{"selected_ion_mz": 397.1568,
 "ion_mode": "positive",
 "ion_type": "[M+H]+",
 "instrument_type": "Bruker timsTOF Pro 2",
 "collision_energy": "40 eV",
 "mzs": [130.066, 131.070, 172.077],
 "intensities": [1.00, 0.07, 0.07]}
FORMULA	C22H21FN2O4
SMILES	CC(=O)N1C=Cc2ccccc2C1CC(=O)NC(CC(=O)O)c1ccc(F)cc1
NAME	3-[2-(2-acetyl-1,2-dihydroisoquinolin-1-yl)acetamido]-3-(4-fluorophenyl)propanoic acid
